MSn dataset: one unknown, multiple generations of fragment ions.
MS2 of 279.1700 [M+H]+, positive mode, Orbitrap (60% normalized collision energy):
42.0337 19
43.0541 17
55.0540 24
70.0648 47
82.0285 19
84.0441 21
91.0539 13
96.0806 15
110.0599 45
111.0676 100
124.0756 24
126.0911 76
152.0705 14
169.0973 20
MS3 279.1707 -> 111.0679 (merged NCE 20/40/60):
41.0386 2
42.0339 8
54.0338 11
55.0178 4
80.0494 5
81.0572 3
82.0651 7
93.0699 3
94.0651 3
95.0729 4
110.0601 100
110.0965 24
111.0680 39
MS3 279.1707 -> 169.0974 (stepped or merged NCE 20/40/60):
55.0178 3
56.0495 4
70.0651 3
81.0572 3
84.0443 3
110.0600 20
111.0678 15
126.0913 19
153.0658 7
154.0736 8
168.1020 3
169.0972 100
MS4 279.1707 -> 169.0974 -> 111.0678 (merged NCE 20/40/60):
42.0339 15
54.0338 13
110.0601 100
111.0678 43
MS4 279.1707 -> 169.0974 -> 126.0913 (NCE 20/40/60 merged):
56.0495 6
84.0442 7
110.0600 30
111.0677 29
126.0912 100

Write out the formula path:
C15H23N2O3+ -(C9H14NO2)-> C6H9NO+
C15H23N2O3+ -(C7H10O)-> C8H13N2O2+ -(C2H4NO)-> C6H9NO+
C15H23N2O3+ -(C7H10O)-> C8H13N2O2+ -(CHNO)-> C7H12NO+
Question: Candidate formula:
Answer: C15H22N2O3
Question: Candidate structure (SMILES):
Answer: Cc1nc(C(C)C)oc1C(=O)NC1CCOC1C1CC1
